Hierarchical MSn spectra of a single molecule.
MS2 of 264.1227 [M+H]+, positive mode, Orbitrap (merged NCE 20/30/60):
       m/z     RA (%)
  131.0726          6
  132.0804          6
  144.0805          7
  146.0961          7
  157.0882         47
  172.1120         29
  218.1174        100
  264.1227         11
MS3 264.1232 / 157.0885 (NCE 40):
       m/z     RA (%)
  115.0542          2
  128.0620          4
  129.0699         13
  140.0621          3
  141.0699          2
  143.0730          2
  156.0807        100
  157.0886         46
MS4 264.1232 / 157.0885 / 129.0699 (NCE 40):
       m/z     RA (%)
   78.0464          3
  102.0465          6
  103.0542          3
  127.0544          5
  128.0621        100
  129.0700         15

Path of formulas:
C14H18NO4+, minus C3H7O4 gives C11H11N+, minus CH2N gives C10H9+
formula: C14H17NO4
smiles: CC(O)(CN1C(=O)C(C)(C)c2ccccc21)C(=O)O
